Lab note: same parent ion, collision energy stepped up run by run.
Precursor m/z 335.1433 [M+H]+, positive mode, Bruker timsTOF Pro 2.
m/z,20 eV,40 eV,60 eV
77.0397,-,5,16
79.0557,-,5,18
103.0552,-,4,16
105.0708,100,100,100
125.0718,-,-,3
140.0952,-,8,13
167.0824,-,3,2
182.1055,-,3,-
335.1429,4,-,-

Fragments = 140.0952 C7H12N2O+; 105.0708 C8H9+; 103.0552 C8H7+; 79.0557 C6H7+; 77.0397 C6H5+
Formula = C17H22N2O3S
Smiles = Cc1ccc(CS(=O)CC(=O)Nc2cc(C(C)(C)C)no2)cc1
